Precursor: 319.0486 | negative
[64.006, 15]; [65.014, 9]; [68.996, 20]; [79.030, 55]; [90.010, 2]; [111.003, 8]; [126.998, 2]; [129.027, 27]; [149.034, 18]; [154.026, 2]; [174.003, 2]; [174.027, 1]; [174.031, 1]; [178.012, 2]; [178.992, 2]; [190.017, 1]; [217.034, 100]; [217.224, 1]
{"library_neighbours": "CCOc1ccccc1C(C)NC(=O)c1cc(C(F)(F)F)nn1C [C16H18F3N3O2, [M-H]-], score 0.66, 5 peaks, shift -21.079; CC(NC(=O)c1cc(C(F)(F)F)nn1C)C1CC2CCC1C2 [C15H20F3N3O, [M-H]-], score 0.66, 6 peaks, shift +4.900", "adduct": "[M-H]-", "neutral_mass": "320.0555", "formula": "C11H11F3N4O2S", "rdbe": "7", "smiles": "COCc1csc(NC(=O)c2cc(C(F)(F)F)n(C)n2)n1", "instrument": "Bruker timsTOF Pro 2", "collision_energy": "60 eV", "ccs": "172.3"}
